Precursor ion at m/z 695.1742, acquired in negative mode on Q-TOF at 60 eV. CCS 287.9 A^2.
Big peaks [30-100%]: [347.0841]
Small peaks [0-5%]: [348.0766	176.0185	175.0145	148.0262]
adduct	[2M-H]-
formula	C20H13FN2O3
rdbe	15
smiles	O=C(Nc1ccc2oc(=O)[nH]c2c1)c1cc(F)ccc1-c1ccccc1
